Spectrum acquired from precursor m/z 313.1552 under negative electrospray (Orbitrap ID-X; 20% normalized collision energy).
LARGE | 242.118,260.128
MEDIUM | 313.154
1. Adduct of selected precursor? [M-H]-
2. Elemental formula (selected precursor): C18H21N2O3-
3. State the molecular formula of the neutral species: C18H22N2O3
4. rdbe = 9
5. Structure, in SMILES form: N#CCCN(Cc1ccccc1)C(=O)C1CCCCC1C(=O)O
